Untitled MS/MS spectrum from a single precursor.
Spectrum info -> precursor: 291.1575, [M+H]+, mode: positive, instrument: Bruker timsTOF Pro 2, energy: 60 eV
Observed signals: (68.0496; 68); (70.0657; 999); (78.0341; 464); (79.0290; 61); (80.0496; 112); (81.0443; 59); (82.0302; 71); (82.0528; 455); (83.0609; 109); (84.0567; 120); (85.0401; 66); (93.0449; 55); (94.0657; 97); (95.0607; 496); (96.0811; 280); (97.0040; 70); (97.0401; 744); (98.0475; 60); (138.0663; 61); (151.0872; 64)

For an [M+H]+ ion, the uncharged species has mass 291.1575 - 1.0073 = 290.1502 Da.
10 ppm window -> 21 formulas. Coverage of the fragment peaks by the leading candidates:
C10H19FN6O3 -0.1 ppm, 100%
C11H23N4O3P -1.9 ppm, 100%
C13H18N6O2 +3.8 ppm, 100%
Parsimony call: C13H18N6O2 (+3.8 ppm, RDBE 8) beats C10H19FN6O3, which covers the fragments equally but needs more heteroatom kinds.
Annotated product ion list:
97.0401 C4H5N2O+, loss of C9H14N4O
96.0811 C6H10N+, loss of C7H9N5O2
95.0607 C5H7N2+, loss of C8H12N4O2
84.0567 C3H6N3+, loss of C10H13N3O2
83.0609 C4H7N2+, loss of C9H12N4O2
82.0528 C4H6N2+, loss of C9H13N4O2
80.0496 C5H6N+, loss of C8H13N5O2
78.0341 C5H4N+, loss of C8H15N5O2
70.0657 C4H8N+, loss of C9H11N5O2; pyrrolinium (proline/pyrrolidine immonium)
These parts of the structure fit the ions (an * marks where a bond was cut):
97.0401 *c1noc(CC)n1
84.0567 *Cn1ccnn1
70.0657 *C1CCCN1*
Our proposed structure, n1ccn(CCC(=O)N2CCCC2c2noc(CC)n2)n1, matches the formula C13H18N6O2.
